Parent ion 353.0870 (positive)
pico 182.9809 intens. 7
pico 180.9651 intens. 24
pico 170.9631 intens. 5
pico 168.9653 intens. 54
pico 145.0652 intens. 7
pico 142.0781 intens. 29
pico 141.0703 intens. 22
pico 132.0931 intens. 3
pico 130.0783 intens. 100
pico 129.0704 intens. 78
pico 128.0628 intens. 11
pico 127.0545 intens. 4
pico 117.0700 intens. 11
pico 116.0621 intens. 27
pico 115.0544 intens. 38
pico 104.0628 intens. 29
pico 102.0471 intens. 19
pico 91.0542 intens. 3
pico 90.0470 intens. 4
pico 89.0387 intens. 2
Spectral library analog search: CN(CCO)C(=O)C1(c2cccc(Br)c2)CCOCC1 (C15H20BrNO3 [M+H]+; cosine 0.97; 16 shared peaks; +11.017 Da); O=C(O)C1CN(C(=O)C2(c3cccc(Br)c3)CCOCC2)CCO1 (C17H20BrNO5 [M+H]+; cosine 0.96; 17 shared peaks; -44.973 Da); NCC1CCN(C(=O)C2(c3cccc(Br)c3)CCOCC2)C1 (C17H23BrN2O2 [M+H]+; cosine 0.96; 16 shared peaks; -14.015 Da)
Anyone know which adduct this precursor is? [M+H]+
MONOISOTOPIC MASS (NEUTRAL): 352.0786
Give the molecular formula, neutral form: C16H21BrN2O2
Precursor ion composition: C16H22BrN2O2+
Fragmentation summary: 168.9653 C7H6Br+; 130.0783 C10H10+; 129.0704 C10H9+
Double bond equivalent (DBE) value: 7
Which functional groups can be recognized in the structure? amide, primary amine, benzene ring, pyrrolidine, aryl bromide
Best-matching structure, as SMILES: NC1CCN(C(=O)C2(c3cccc(Br)c3)CCOCC2)C1
Identified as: (3R)-1-[4-(3-bromophenyl)oxane-4-carbonyl]pyrrolidin-3-amine
Which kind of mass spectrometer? Bruker timsTOF Pro 2
Which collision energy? 60 eV
CCS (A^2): 168.5
